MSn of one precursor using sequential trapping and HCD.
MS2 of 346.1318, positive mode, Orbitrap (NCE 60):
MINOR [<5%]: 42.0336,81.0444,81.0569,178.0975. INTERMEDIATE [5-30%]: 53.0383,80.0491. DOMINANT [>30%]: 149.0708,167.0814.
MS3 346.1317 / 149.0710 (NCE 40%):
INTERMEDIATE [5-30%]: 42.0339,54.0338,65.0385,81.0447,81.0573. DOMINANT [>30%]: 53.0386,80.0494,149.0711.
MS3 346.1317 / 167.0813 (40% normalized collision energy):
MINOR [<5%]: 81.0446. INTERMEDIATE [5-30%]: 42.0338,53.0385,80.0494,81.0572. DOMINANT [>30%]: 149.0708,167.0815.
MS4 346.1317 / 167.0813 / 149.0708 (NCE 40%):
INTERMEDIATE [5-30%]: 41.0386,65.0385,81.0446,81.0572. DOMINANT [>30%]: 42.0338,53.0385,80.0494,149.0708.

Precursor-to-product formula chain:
C18H21ClN3O2+, minus C10H12ClNO gives C8H9N2O+
Which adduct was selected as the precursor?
[M+H]+
Which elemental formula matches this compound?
C18H20ClN3O2
Deduced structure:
Cn1nc(C(=O)N2CCC(Oc3ccccc3Cl)C2)cc1C1CC1
Record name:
3-[3-(2-chlorophenoxy)pyrrolidine-1-carbonyl]-5-cyclopropyl-1-methyl-1H-pyrazole
